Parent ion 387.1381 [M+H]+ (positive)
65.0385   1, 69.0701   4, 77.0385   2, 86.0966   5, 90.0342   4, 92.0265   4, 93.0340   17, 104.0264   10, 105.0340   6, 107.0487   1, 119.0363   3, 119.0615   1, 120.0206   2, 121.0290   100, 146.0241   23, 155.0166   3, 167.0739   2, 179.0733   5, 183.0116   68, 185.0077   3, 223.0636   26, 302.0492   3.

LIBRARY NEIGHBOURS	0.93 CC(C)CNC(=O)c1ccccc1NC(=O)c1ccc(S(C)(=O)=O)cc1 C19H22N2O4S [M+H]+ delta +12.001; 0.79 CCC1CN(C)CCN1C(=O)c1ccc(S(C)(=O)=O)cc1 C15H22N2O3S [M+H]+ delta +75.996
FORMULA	C20H22N2O4S
FRAGMENTS	223.0636 C14H9NO2+; 183.0116 C8H7O3S+; 146.0241 C8H4NO2+; 105.0340 C7H5O+; 104.0264 C7H4O+; 93.0340 C6H5O+; 90.0342 C6H4N+; 86.0966 C5H12N+
RDBE	11
SMILES	CS(=O)(=O)c1ccc(C(=O)Nc2ccccc2C(=O)NC2CCCC2)cc1
INSTRUMENT	Bruker timsTOF Pro 2
COLLISION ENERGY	60 eV
CCS	202.7
